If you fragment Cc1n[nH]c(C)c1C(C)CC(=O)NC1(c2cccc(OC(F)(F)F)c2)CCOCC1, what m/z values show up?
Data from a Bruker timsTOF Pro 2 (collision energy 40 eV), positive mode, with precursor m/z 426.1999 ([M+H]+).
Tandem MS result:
{"ms2": [[123.0923, 1000], [129.0702, 29], [141.0704, 48], [165.1030, 46], [175.0370, 181], [182.1293, 173], [187.0373, 33], [189.0527, 98], [201.0527, 92], [215.0682, 314], [227.0685, 99], [245.0791, 58]]}
CCS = 191.3
